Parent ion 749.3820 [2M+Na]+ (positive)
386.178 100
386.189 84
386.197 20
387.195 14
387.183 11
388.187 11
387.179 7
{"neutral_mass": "363.1958", "formula": "C19H26FN3O3", "instrument": "Bruker timsTOF Pro 2", "collision_energy": "40 eV", "ccs": "261.4"}
